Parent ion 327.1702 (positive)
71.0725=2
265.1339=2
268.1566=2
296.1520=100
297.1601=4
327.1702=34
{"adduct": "[M+H]+", "candidate_formulas": "C19H22N2O3 (-0.4 ppm), C10H24FN6O3P (-0.7 ppm), C12H28ClN4O2P (-2.8 ppm), C14H25F3N2OS (-3.2 ppm); 18 CHNOPSFCl formulas within 5 ppm", "formula": "C19H22N2O3", "fragments": "297.1601 C18H21N2O2+; 296.1520 C18H20N2O2+", "smiles": "CCC1=NC2CC3(C(=O)N(OC)c4ccccc43)C3CC1C2CO3", "name": "Humantenmine", "main_family": "Gelsemiaceae", "instrument": "Orbitrap ID-X", "collision_energy": "NCE 20"}
